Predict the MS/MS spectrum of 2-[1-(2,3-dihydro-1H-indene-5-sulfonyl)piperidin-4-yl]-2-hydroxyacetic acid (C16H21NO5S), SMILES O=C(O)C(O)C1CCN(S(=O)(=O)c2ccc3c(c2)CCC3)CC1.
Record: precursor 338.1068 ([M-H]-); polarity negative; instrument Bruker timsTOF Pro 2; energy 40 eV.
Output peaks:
117.071 2 C9H9-
132.082 4
179.017 3 C9H7O2S-
180.025 6 C9H8O2S-
181.033 40 C9H9O2S-
196.044 100 C9H10NO2S-
264.106 5 C14H18NO2S-
292.101 9 C15H18NO3S-
338.106 8 C16H20NO5S-
Collision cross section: 170.1
